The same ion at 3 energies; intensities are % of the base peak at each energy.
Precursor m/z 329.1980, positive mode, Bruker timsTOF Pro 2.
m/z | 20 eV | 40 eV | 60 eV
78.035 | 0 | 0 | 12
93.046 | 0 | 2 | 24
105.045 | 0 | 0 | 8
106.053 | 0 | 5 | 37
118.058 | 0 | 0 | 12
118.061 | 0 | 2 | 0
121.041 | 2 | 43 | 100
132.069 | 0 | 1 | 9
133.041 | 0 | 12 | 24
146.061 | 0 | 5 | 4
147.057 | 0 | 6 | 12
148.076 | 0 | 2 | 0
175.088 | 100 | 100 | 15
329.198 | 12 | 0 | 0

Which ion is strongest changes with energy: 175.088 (C10H11N2O+) at the low end, 121.041 (C6H5N2O+) at the high end.
Q: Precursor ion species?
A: [M+H]+
Q: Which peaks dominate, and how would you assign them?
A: 175.088 C10H11N2O+; 147.057 C8H7N2O+; 133.041 C7H5N2O+; 121.041 C6H5N2O+; 106.053 C6H6N2+; 93.046 C5H5N2+; 78.035 C5H4N+
Q: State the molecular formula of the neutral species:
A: C18H24N4O2
Q: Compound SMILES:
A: O=C1CCC(NC(=O)c2ccc(NCC3CC3)nc2)C(C2CC2)N1
